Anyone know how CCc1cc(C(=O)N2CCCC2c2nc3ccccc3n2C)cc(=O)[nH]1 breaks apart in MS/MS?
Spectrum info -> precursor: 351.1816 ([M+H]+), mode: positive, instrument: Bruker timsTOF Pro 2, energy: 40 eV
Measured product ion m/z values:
[122.0604, 6] (C7H8NO+)
[133.0765, 6] (C8H9N2+)
[150.0555, 19] (C8H8NO2+)
[169.0766, 4] (C11H9N2+)
[170.0842, 12] (C11H10N2+)
[183.0919, 2] (C12H11N2+)
[185.1078, 100] (C12H13N2+)
